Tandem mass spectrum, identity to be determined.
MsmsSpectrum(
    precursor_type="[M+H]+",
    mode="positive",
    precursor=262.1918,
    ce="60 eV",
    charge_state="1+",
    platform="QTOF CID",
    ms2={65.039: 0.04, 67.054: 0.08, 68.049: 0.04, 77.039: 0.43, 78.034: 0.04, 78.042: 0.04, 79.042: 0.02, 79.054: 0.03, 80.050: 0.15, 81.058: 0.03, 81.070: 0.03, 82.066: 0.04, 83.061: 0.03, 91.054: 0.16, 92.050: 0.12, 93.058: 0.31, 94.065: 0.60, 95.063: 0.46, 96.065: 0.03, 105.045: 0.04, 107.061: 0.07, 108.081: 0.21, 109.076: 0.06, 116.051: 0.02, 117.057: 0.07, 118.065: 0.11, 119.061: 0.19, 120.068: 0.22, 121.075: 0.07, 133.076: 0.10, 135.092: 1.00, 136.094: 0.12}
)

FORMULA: C15H23N3O
SMILES: Cc1n[nH]c2c1CC(C(=O)NCC1CCCC1)CC2
